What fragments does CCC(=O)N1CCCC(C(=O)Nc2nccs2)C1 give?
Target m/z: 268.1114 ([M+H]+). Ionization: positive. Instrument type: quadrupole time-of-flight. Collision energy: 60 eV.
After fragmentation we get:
84.081 100 C5H10N+
101.017 43 C3H5N2S+
112.076 40 C6H10NO+
69.070 7 C5H9+
67.054 4 C5H7+
113.018 4 C4H5N2S+
82.065 4 C5H8N+
94.066 3 C6H8N+
